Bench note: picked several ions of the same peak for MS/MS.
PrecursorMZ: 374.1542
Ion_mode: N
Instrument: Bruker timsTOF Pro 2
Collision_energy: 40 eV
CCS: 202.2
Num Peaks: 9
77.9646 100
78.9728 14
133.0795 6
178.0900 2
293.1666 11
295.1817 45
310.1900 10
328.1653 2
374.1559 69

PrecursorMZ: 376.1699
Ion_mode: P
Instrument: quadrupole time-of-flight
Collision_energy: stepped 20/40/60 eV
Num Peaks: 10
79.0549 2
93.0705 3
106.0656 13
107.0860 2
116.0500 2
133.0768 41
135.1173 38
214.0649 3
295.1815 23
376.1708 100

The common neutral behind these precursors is 375.1615 from 374.1542 as [M-H]-, 375.1626 from 376.1699 as [M+H]+.
Formula	C19H25N3O3S
Fragments	from the [M+H]+ precursor, 295.1815 C19H23N2O+, 135.1173 C10H15+, 133.0768 C8H9N2+, 106.0656 C7H8N+, 93.0705 C7H9+
Smiles	C1Cc2ccc(NC(=O)C3C4CC5CC(C4)CC3C5)cc2N1S(N)(=O)=O
